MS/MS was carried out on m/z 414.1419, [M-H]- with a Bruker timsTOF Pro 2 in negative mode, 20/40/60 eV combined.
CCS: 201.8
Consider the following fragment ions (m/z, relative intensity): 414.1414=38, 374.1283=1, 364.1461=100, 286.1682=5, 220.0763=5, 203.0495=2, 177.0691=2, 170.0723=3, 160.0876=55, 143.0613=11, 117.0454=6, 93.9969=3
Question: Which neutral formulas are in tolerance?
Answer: C17H23F2N5O3S (+0.5 ppm), C16H25ClF3N3O4 (+1.5 ppm), C20H31ClNO2PS (-2.4 ppm), C20H17N9O2 (-3.2 ppm); 146 CHNOPSFCl formulas within 10 ppm
Question: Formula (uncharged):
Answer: C17H23F2N5O3S
Question: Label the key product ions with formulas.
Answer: 364.1461 C16H22N5O3S-, 220.0763 C7H14N3O3S-, 160.0876 C9H10N3-, 143.0613 C9H7N2-, 117.0454 C7H5N2-, 93.9969 CH4NO2S-
Question: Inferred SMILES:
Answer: CC(NC(=O)CN1CCN(S(C)(=O)=O)CC1)c1nc2ccccc2n1C(F)F
